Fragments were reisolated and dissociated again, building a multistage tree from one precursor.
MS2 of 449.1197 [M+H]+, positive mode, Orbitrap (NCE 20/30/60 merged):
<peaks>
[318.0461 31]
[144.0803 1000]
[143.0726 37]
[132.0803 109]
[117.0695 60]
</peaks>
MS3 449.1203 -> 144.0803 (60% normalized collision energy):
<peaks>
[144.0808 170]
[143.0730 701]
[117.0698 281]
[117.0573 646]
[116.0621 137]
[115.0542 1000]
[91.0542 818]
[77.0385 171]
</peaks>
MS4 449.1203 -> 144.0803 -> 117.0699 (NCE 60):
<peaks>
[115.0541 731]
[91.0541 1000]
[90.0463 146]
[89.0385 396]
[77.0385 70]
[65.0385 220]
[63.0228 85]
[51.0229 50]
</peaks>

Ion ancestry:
C21H25N2O5S2+ -(C11H15NO5S2)-> C10H10N+ -(CHN)-> C9H9+
FORMULA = C21H24N2O5S2
SMILES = COc1ccc(S(=O)(=O)C2CS(=O)(=O)CC2NCCc2c[nH]c3ccccc23)cc1
